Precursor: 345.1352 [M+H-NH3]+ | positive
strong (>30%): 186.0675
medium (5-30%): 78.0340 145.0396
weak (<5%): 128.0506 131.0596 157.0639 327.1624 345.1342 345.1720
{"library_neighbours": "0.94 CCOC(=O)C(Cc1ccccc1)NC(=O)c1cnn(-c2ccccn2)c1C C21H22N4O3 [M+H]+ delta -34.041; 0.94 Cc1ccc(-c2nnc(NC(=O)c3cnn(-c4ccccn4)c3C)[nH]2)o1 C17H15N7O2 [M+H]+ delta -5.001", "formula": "C20H19N5O2", "smiles": "n1cc(C(=O)N2Cc3ccccc3CC2C(N)=O)c(C)n1-c1ccccn1", "name": "(3S)-2-[5-methyl-1-(pyridin-2-yl)-1H-pyrazole-4-carbonyl]-1,2,3,4-tetrahydroisoquinoline-3-carboxamide", "instrument": "Bruker timsTOF Pro 2", "collision_energy": "stepped 20/40/60 eV", "ccs": "182.1"}
